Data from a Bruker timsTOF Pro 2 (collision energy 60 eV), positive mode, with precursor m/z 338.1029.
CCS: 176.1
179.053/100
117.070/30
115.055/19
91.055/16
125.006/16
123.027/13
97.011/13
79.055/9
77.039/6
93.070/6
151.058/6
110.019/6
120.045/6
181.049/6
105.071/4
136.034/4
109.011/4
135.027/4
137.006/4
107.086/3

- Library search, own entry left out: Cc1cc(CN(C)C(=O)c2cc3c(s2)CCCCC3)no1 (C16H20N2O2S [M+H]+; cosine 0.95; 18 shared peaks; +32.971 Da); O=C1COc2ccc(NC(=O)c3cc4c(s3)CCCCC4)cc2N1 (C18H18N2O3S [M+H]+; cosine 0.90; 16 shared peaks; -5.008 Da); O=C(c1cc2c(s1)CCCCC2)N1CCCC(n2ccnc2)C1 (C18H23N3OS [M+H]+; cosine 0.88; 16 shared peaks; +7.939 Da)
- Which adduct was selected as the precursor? [M+H]+
- Which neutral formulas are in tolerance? C17H17F2NO2S (+2.4 ppm), C12H12FN7O4 (+6.4 ppm), C13H21Cl2F4N (-9.2 ppm); 79 CHNOPSFCl formulas within 10 ppm
- MolecularFormula: C17H17F2NO2S
- Annotate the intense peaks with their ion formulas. 125.006 C6H5OS+, 123.027 C7H7S+, 97.011 C5H5S+, 79.055 C6H7+, 77.039 C6H5+
- Moieties: amide; benzene ring; thiophene
- Suggested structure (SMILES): O=C(Nc1ccccc1OC(F)F)c1cc2c(s1)CCCCC2
